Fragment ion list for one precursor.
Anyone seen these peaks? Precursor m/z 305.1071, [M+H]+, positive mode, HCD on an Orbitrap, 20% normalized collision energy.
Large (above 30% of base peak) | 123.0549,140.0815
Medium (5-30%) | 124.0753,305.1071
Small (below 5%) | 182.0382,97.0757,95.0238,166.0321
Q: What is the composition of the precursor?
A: C14H17N4O2S+
Q: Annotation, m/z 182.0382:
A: C7H8N3OS+
Q: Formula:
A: C14H16N4O2S
Q: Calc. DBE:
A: 9
Q: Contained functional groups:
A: amide, methoxy, aniline nitrogen, benzene ring, pyrazole
Q: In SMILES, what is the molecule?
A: CCn1cc(C(=O)NC(=S)Nc2cccc(OC)c2)cn1
